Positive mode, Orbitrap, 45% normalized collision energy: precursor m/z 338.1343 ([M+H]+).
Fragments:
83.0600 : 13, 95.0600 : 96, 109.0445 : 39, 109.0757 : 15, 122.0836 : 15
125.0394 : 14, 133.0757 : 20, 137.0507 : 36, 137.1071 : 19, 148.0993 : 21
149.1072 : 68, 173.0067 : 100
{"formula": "C16H20FN3O2S", "fragments": "173.0067 C7H6FO2S+; 149.1072 C9H13N2+; 148.0993 C9H12N2+; 137.1071 C8H13N2+; 133.0757 C8H9N2+; 109.0757 C6H9N2+; 109.0445 C7H6F+; 95.0600 C5H7N2+", "diagnostic_ions": "109.0445 = fluorobenzyl", "rdbe": "8", "groups": "sulfonamide; benzene ring; piperidine; pyrazole; aryl fluoride", "smiles": "Cc1cc(F)ccc1S(=O)(=O)N1CCCC(c2cnn(C)c2)C1"}
